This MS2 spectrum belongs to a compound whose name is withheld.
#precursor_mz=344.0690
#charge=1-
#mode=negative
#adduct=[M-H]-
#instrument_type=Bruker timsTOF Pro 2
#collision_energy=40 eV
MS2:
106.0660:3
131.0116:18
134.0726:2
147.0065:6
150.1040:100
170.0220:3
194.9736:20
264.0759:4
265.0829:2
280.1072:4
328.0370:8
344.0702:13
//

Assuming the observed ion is [M-H]-, M is 344.0690 + 1.0073 = 345.0763 Da.
Accurate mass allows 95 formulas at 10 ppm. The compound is C14H14F3N3O2S (+1.1 ppm, 8 rings plus double bonds).
Subformula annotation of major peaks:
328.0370 C13H9F3N3O2S-, loss of CH4
194.9736 C6H2F3O2S-, loss of C8H11N3
150.1040 C8H12N3-, loss of C6HF3O2S
131.0116 C6H2F3-, loss of C8H11N3O2S
Possible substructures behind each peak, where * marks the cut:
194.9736 *S(=O)(=O)c1cc(F)c(F)c(F)c1
150.1040 *Nc1ccc(C(C)(C)C)nn1
131.0116 *c1cc(F)c(F)c(F)c1
Result: N-(6-tert-butylpyridazin-3-yl)-3,4,5-trifluorobenzene-1-sulfonamide | C14H14F3N3O2S | CC(C)(C)c1ccc(NS(=O)(=O)c2cc(F)c(F)c(F)c2)nn1
